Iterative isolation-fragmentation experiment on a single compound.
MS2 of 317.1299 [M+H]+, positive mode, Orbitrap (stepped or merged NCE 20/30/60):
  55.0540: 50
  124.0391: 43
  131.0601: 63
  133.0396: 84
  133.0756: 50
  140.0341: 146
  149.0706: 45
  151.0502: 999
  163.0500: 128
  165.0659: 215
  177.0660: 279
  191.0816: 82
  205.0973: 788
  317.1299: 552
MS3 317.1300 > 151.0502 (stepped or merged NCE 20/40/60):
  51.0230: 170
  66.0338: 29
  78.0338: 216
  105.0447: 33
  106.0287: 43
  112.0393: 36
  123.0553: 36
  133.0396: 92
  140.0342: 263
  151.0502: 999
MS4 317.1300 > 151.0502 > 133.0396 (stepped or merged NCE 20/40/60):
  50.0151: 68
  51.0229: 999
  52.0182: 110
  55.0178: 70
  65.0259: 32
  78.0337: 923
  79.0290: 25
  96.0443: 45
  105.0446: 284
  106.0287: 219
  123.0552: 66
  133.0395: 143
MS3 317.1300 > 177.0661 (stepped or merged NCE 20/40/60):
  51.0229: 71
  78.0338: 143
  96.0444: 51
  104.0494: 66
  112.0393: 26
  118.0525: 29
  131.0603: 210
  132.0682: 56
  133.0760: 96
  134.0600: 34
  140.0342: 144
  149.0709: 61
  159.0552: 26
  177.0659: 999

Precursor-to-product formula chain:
C17H18FN2O3+ -(C10H11FO)-> C7H7N2O2+ -(H2O)-> C7H5N2O+
C17H18FN2O3+ -(C8H9FO)-> C9H9N2O2+
formula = C17H17FN2O3
smiles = O=C(O)c1ccc(N2CCC(Oc3ccc(F)cc3)CC2)nc1
